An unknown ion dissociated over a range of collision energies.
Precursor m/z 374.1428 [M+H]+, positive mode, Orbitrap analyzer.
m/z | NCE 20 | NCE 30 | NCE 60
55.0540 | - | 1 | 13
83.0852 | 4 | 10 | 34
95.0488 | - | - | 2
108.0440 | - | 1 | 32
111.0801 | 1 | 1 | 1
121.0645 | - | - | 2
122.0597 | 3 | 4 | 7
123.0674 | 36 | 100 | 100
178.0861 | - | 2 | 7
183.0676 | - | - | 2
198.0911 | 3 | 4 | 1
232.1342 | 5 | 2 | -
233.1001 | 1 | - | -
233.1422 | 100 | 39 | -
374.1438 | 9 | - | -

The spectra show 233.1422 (C14H19NO2+) as the strongest signal at low energy, with 123.0674 (C7H9NO+) taking its place at high energy.
FORMULA	C20H23NO4S
SMILES	COc1ccc(N(C(=O)C2CCCCC2)S(=O)(=O)c2ccccc2)cc1
